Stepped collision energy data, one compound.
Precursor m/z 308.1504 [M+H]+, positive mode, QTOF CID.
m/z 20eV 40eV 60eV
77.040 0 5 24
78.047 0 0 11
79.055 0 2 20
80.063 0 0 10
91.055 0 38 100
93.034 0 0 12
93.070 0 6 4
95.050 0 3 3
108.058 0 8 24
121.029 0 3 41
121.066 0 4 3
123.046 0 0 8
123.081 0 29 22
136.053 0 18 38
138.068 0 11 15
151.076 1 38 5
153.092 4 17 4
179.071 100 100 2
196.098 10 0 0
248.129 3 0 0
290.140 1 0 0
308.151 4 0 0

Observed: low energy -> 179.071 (C10H11O3+) base peak; high energy -> 91.055 (C7H7+) base peak.
Major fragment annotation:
196.098 C10H14NO3+; 179.071 C10H11O3+; 153.092 C9H13O2+; 151.076 C9H11O2+; 138.068 C8H10O2+; 136.053 C8H8O2+; 123.081 C8H11O+; 121.029 C7H5O2+
What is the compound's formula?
C16H21NO5
Compound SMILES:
COc1cc(C(=O)NC(CC(=O)O)C2CC2)cc(OC)c1C
What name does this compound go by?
3-cyclopropyl-3-[(3,5-dimethoxy-4-methylphenyl)formamido]propanoic acid
